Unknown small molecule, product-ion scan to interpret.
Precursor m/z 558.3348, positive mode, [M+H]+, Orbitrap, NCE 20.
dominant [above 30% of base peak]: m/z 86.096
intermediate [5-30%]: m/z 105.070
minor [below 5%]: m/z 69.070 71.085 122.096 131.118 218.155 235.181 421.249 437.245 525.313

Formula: C34H43N3O4
Smiles: Cc1cc(CCCC(CC(=O)NO)C(=O)NC(C(=O)NC(C)c2ccccc2)C(C)(C)C)ccc1-c1ccccc1
